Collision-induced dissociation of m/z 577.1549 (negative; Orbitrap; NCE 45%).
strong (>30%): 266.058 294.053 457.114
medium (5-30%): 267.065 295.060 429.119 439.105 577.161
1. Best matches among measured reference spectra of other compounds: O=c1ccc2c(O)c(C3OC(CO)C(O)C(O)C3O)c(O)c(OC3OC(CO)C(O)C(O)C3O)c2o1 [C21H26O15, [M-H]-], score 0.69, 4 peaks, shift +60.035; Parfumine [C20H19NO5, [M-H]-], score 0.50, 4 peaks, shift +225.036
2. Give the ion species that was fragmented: [M-H]-
3. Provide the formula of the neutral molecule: C27H30O14
4. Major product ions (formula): 457.114 C23H21O10-, 429.119 C22H21O9-, 294.053 C17H10O5-, 267.065 C16H11O4-, 266.058 C16H10O4-
5. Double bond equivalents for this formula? 13
6. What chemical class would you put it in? Phenylpropanoids and polyketides > Isoflavonoids
7. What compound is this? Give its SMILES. c1cc(OC2OC(CO)C(O)C(O)C2O)ccc1-c1coc2c(C3OC(CO)C(O)C(O)C3O)c(O)ccc2c1=O
